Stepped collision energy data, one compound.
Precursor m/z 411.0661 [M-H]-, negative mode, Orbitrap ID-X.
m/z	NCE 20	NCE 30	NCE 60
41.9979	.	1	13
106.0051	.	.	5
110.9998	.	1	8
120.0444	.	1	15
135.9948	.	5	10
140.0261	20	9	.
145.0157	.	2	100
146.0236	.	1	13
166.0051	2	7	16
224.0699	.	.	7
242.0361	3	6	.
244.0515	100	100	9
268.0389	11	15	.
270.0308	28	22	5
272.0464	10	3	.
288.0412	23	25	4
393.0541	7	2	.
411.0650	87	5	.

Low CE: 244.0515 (C14H11ClNO-) most intense. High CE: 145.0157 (C8H3NO2-) most intense.
1. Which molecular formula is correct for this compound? C22H18Cl2N2O2
2. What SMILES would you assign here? O=C(NCc1ccc(Cl)cc1)c1ccccc1C(=O)NCc1ccc(Cl)cc1
